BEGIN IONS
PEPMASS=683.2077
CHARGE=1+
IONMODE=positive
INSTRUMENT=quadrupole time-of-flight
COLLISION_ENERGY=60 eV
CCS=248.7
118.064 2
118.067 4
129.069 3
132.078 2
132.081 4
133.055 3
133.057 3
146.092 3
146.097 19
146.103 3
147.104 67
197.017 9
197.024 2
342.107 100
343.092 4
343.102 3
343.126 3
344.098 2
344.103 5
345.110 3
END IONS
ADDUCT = [2M+H]+
FORMULA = C15H17F2N3O2S
RDBE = 8
GROUPS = aniline nitrogen; sulfonamide; benzene ring; pyrazole
SMILES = O=S(=O)(c1cnn(CC(F)F)c1)N1CCCCc2ccccc21
